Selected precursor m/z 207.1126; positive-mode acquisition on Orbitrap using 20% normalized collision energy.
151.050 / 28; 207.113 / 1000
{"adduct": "[M+H]+", "candidate_formulas": "C11H14N2O2 (-1.0 ppm), C6H15ClN6 (+3.2 ppm)", "formula": "C11H14N2O2", "smiles": "CC1CCN(c2cc(C(=O)O)ccn2)C1"}
